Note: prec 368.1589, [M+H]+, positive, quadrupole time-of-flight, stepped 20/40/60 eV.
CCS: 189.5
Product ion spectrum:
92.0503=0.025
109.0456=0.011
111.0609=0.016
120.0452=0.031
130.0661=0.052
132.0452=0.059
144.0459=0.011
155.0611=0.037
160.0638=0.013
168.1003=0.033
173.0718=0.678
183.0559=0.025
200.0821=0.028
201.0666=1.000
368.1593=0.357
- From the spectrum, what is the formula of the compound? C18H20F3N3O2
- Proposed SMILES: O=C(CCc1nc2ccccc2c(=O)[nH]1)NC1CCCC(C(F)(F)F)C1
